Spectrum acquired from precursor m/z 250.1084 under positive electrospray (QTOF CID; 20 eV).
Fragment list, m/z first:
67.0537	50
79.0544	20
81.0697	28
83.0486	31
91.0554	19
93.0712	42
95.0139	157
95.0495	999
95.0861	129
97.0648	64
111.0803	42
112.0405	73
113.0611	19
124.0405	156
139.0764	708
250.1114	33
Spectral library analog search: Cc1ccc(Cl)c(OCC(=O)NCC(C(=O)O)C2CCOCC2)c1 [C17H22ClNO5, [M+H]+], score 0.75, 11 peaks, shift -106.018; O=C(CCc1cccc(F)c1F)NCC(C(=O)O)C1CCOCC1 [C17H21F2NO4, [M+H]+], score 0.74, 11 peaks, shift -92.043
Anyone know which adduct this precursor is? [M+H-H2O]+
Neutral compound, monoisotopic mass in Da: 267.1107
Formula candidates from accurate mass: C9H13F4N5 (+3.7 ppm), C13H17NO5 (+3.8 ppm), C7H18N5O4P (+7.7 ppm); 16 CHNOPSFCl formulas within 10 ppm
What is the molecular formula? C13H17NO5
Fragment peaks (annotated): 139.0764 C8H11O2+, 124.0405 C6H6NO2+, 112.0405 C5H6NO2+, 97.0648 C6H9O+, 95.0861 C7H11+, 95.0495 C6H7O+, 95.0139 C5H3O2+, 67.0537 C5H7+
What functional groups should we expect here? carboxylic acid; amide; furan
Any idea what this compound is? 3-[(furan-2-yl)formamido]-2-(oxan-4-yl)propanoic acid
Inferred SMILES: O=C(NCC(C(=O)O)C1CCOCC1)c1ccco1
